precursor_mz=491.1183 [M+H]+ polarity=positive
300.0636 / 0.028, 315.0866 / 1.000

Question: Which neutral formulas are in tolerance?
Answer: C23H22O12 (-0.2 ppm), C21H24F2O9S (+0.2 ppm), C16H27O15P (+4.6 ppm); 254 CHNOPSFCl formulas within 5 ppm
Question: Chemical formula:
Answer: C23H22O12
Question: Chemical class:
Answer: Phenylpropanoids and polyketides > Flavonoids > Flavonoid glycosides
Question: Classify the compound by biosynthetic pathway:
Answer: Shikimates and Phenylpropanoids; Flavonoids
Question: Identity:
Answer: Comanthoside B
Question: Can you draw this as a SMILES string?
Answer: COc1ccc(-c2cc(=O)c3c(O)c(OC)c(OC4OC(C(=O)O)C(O)C(O)C4O)cc3o2)cc1
Question: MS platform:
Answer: Orbitrap ID-X
Question: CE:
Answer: 30% (normalized)
